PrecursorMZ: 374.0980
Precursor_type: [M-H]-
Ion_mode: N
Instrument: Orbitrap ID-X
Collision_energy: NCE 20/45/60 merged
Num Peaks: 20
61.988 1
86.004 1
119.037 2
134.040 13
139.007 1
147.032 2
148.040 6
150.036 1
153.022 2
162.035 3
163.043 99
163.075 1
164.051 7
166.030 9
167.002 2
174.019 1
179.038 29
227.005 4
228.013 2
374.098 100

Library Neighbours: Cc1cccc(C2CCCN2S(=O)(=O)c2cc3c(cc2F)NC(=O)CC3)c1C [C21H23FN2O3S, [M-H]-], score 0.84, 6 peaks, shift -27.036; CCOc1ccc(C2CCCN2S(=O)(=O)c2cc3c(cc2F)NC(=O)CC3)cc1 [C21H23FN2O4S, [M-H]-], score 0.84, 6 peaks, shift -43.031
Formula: C18H18FN3O3S
Smiles: c1ncccc1C1CCCN1S(=O)(=O)c1cc2c(cc1F)NC(=O)CC2
